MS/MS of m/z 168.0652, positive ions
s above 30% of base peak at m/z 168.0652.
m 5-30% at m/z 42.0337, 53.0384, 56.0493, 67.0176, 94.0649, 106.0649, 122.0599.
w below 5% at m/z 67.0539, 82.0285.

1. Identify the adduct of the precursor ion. [M+H]+
2. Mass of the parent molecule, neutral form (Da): 167.0582
3. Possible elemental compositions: C6H11F2NS (-0.6 ppm), C8H9NO3 (-1.9 ppm)
4. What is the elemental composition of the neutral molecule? C8H9NO3
5. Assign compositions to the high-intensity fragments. 122.0599 C7H8NO+; 106.0649 C7H8N+; 94.0649 C6H8N+
6. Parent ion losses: CH2O2 (formic acid (or H2O + CO)) to 122.0599
7. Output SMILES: Cc1cc(=O)c(C(=O)O)cn1C
8. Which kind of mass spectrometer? Orbitrap ID-X, MSn scans merged into one pseudo-MS2
9. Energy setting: merged NCE 20/40/45/60
